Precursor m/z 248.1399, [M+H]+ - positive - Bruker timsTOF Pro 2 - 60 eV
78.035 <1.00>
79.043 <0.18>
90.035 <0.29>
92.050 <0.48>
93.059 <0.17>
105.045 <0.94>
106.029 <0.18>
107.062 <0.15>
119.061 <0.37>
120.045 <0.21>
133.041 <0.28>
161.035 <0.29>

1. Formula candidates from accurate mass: C13H17N3O2 (+2.2 ppm), C10H18FN3O3 (-2.4 ppm), C12H22ClNO2 (-5.2 ppm), C8H18ClN7 (+5.7 ppm), C8H17F4N3O (+7.5 ppm); 6 CHNOPSFCl formulas within 10 ppm
2. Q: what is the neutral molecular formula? C13H17N3O2
3. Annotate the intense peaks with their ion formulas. 161.035 C8H5N2O2+; 133.041 C7H5N2O+; 119.061 C7H7N2+; 107.062 C6H7N2+; 105.045 C6H5N2+
4. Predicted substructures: amide, pyridine
5. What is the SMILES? Cc1cc(C(=O)NCC(C)C)c2c(C)noc2n1
6. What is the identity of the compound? 3,6-dimethyl-N-(2-methylpropyl)-[1,2]oxazolo[5,4-b]pyridine-4-carboxamide
